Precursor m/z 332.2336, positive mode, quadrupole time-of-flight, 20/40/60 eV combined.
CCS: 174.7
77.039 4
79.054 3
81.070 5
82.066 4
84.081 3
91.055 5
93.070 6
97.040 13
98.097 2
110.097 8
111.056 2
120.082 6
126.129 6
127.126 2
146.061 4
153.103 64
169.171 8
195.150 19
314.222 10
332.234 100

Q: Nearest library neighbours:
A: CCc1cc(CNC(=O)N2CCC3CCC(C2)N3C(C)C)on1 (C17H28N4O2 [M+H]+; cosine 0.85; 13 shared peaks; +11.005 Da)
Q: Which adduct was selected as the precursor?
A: [M+H]+
Q: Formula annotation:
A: C19H29N3O2
Q: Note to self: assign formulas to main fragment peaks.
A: 314.222 C19H28N3O+; 195.150 C11H19N2O+; 169.171 C10H21N2+; 153.103 C8H13N2O+; 120.082 C8H10N+; 110.097 C7H12N+; 97.040 C4H5N2O+; 93.070 C7H9+
Q: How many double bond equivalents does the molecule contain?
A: 7
Q: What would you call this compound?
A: N-{[2-(hydroxymethyl)phenyl]methyl}-9-(propan-2-yl)-3,9-diazabicyclo[4.2.1]nonane-3-carboxamide
Q: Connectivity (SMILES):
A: CC(C)N1C2CCC1CN(C(=O)NCc1ccccc1CO)CC2
